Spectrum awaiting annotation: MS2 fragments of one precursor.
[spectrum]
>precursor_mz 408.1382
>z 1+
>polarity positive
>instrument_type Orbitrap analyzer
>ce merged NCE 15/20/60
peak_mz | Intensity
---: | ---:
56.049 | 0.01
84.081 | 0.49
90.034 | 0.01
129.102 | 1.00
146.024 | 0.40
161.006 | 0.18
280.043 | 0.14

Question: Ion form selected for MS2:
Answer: [M+H]+
Question: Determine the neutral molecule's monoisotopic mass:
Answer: 407.1304
Question: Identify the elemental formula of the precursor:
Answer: C22H22N3O3S+
Question: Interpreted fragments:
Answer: 280.043 C16H10NO2S+, 161.006 C9H5OS+, 146.024 C8H4NO2+, 129.102 C6H13N2O+, 84.081 C5H10N+
Question: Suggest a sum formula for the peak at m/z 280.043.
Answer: C16H10NO2S+
Question: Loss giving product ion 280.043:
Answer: C6H12N2O
Question: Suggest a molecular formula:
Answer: C22H21N3O3S
Question: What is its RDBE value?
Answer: 14
Question: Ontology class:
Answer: Organoheterocyclic compounds > Benzothiophenes > 1-benzothiophenes
Question: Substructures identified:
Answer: amide; lactam; benzene ring; thiophene
Question: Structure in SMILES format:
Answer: O=C(Nc1ccccc1C(=O)NC1CCCCNC1=O)c1cc2ccccc2s1
Question: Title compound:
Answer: ANA-12
